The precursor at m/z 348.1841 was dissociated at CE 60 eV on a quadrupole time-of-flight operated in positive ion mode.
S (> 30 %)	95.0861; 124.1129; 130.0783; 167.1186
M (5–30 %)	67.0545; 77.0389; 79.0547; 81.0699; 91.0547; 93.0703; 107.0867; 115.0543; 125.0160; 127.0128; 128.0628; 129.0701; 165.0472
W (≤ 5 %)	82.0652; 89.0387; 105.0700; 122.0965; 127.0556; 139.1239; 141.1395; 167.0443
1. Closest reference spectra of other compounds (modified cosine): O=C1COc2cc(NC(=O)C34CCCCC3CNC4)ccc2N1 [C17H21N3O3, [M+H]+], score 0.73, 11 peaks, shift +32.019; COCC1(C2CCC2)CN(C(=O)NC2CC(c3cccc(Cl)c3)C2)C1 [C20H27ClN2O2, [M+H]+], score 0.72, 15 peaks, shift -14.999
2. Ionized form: [M+H]+
3. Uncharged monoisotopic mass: 347.1764
4. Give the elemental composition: C19H26ClN3O
5. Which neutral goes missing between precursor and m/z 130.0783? C9H17ClN3O
6. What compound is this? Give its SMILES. O=C(NC1CC(c2ccccc2Cl)C1)NC1CCC2CNCC2C1
